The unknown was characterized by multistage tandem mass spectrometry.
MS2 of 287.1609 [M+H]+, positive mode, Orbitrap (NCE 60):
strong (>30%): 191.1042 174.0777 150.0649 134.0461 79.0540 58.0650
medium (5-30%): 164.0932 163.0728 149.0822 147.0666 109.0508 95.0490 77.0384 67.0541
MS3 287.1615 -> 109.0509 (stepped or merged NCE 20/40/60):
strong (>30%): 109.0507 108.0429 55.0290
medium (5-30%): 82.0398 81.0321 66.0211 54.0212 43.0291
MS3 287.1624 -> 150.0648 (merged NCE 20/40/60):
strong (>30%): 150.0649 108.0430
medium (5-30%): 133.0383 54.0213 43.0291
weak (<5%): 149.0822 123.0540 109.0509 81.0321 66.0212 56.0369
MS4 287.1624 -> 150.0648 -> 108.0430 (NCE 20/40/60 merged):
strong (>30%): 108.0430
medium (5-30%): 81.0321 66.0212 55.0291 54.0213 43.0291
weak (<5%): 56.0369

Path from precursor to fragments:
C14H19N6O+ -(C9H13O)-> C5H6N6+ -(CH2N2)-> C4H4N4+
1. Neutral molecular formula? C14H18N6O
2. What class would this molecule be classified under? Nucleoside and nucleotide analogues / Cyclopentyl nucleosides
3. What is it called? abacavir
4. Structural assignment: Nc1nc(NC2CC2)c2ncn(C3C=CC(CO)C3)c2n1
